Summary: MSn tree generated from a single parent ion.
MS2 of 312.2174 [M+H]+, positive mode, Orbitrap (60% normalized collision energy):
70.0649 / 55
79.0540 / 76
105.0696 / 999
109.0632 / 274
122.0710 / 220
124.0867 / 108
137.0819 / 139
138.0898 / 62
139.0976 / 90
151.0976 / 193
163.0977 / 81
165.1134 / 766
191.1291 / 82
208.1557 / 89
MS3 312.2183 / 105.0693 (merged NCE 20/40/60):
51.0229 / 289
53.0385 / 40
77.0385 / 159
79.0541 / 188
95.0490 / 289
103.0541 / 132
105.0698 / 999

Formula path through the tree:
C18H26N5+, minus C10H17N5 gives C8H9+
What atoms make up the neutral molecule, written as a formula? C18H25N5
Compound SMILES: CC(c1ccccc1)N1CCN(c2ccc(N(C)C)nn2)CC1
